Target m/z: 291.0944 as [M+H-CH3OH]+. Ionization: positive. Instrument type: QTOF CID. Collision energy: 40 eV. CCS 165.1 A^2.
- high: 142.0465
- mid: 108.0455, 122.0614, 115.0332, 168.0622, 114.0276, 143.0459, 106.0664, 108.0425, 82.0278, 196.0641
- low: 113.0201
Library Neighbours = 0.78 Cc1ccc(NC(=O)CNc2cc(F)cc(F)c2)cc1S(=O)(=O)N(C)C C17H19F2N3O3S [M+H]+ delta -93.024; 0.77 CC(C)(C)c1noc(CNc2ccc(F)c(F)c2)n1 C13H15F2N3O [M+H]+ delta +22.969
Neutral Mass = 322.1129
Formula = C16H16F2N2O3
Fragments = 168.0622 C9H8F2N+, 142.0465 C7H6F2N+, 114.0276 C6H4F2+
Groups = amide; lactam; methoxy; benzene ring; aryl fluoride; alkyne
Smiles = C#CC(COC)NC(=O)C1CC(=O)N(c2ccc(F)c(F)c2)C1
Name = 1-(3,4-difluorophenyl)-N-(1-methoxybut-3-yn-2-yl)-5-oxopyrrolidine-3-carboxamide
